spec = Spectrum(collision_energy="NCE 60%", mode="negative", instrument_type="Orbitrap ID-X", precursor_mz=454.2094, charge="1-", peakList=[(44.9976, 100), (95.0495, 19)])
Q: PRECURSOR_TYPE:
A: [M+HCOO]-
Q: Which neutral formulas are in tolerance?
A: C18H32FNO8 (0.0 ppm), C22H27N5O3 (-0.5 ppm), C14H29ClFN9O2 (-1.2 ppm), C10H30F2N9O4P (-3.5 ppm), C21H32ClN3O3 (-4.9 ppm); 34 CHNOPSFCl formulas within 5 ppm
Q: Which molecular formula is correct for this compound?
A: C22H27N5O3
Q: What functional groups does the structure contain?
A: amide; pyridine; piperidine; furan
Q: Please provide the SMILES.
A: Cc1noc(-c2ccc(N3CCCC(C(=O)NC(C)CCc4ccco4)C3)nc2)n1
